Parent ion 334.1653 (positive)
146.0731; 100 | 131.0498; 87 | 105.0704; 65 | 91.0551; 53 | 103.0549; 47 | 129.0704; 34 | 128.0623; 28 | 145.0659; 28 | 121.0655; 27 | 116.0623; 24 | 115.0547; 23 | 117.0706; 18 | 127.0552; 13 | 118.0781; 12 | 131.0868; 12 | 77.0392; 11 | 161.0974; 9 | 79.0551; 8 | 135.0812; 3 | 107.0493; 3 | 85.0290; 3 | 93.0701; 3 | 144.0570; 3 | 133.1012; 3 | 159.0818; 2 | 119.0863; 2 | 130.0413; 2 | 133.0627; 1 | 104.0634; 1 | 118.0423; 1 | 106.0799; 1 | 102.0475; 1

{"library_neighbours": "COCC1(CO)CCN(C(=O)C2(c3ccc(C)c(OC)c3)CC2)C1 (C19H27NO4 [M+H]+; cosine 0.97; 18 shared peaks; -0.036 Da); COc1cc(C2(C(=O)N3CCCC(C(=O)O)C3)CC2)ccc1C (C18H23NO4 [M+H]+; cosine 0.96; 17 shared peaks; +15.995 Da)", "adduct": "[M+H]+", "formula": "C18H23NO5", "fragments": "146.0731 C10H10O+, 131.0498 C9H7O+, 105.0704 C8H9+, 103.0549 C8H7+, 91.0551 C7H7+", "smiles": "COc1cc(C2(C(=O)N3CCOC(CC(=O)O)C3)CC2)ccc1C", "instrument": "Bruker timsTOF Pro 2", "collision_energy": "60 eV", "ccs": "177.8"}
